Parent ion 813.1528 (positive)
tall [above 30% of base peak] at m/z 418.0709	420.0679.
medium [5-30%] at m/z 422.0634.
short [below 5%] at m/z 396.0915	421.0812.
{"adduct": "[2M+Na]+", "neutral_mass": "395.0803", "formula": "C18H19Cl2N3O3", "instrument": "Bruker timsTOF Pro 2", "collision_energy": "20 eV", "ccs": "285.9"}
